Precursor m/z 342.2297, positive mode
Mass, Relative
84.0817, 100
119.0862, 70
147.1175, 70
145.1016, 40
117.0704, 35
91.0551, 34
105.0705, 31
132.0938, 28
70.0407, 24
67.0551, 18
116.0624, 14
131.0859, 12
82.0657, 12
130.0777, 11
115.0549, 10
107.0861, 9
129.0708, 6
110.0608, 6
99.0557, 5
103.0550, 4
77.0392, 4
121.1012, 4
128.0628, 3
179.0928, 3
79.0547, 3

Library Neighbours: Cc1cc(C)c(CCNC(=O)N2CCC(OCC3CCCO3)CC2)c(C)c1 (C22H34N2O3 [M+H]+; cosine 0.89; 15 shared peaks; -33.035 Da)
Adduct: [M+H]+
Neutral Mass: 341.2216
Formula: C19H27N5O
Fragments: 147.1175 C11H15+; 145.1016 C11H13+; 132.0938 C10H12+; 119.0862 C9H11+; 117.0704 C9H9+; 105.0705 C8H9+; 91.0551 C7H7+; 84.0817 C5H10N+
Diagnostic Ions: 91.0551 = benzyl/tropylium; 84.0817 = tetrahydropyridinium (piperidine type)
Smiles: Cc1cc(C)c(CCNC(=O)N2CCC(n3cncn3)CC2)c(C)c1
Instrument: Bruker timsTOF Pro 2
Collision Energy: 60 eV
Ccs: 174.4
